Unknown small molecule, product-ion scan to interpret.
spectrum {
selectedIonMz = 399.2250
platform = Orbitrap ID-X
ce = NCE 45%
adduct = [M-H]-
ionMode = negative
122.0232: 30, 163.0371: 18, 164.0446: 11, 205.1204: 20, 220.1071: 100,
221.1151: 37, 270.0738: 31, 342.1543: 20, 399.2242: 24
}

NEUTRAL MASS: 400.2335
PRECURSOR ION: C19H27N8O2-
FRAGMENTS: 342.1543 C15H18N8O2-; 270.0738 C11H8N7O2-; 221.1151 C9H13N6O-; 220.1071 C9H12N6O-; 205.1204 C9H13N6-
FORMULA: C19H28N8O2
RDBE: 10
GROUPS: tertiary amine; aniline nitrogen; pyridine; imidazole; pyrimidine
SMILES: CCCCNc1nc(N)c2[nH]c(=O)n(Cc3ccc(OCCN(C)C)nc3)c2n1
